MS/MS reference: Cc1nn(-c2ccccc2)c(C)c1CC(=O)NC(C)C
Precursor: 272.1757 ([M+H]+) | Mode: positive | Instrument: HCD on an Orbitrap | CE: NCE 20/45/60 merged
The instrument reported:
strong (>30%): 150.1024 [C8H12N3+] 185.1071 [C12H13N2+] 272.1758 [C16H22N3O+]
medium (5-30%): 118.0650 143.0729 144.0806 151.1101 [C8H13N3+] 213.1021 [C13H13N2O+]
weak (<5%): 69.0444 103.0542 117.0698 128.0491 130.0648 168.0806 [C12H10N+] 169.0761 [C11H9N2+] 170.0835 [C11H10N2+] 230.1290 [C13H16N3O+]
